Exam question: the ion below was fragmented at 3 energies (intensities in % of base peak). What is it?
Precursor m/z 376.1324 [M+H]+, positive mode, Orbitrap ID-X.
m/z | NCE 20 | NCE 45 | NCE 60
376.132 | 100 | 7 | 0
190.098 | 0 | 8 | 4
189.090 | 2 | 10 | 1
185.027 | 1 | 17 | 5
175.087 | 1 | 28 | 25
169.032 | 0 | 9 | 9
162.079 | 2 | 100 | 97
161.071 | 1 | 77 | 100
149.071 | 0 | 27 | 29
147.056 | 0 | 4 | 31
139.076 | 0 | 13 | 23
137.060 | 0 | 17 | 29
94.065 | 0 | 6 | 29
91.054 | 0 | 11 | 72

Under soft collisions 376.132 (C18H22N3O4S+) leads; under hard collisions 161.071 (C9H9N2O+) leads.
1. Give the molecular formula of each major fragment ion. 185.027 C8H9O3S+; 175.087 C10H11N2O+; 162.079 C9H10N2O+; 161.071 C9H9N2O+; 149.071 C8H9N2O+; 147.056 C8H7N2O+; 94.065 C6H8N+; 91.054 C7H7+
2. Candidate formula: C18H21N3O4S
3. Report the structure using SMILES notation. O=S(=O)(NCCc1nc(-c2ccco2)cn1C)c1ccc(OC)cc1C
